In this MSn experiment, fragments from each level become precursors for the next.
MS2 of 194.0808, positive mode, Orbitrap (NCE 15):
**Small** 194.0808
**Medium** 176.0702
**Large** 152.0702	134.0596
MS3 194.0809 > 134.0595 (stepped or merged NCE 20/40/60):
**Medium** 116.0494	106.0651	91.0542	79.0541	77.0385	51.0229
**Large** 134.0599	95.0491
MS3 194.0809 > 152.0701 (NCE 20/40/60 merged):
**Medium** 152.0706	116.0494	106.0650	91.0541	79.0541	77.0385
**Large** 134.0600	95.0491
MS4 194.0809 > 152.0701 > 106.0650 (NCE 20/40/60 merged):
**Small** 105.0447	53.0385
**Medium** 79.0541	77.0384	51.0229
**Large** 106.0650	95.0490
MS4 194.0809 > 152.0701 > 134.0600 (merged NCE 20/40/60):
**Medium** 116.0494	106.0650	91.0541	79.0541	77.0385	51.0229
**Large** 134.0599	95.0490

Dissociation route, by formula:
C10H12NO3+ -(C2H4O2)-> C8H8NO+
C10H12NO3+ -(C2H2O)-> C8H10NO2+ -(CH2O2)-> C7H8N+
C10H12NO3+ -(C2H2O)-> C8H10NO2+ -(H2O)-> C8H8NO+
Question: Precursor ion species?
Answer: [M+H]+
Question: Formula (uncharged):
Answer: C10H11NO3
Question: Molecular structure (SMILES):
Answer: CC(=O)N(C)c1ccccc1C(=O)O
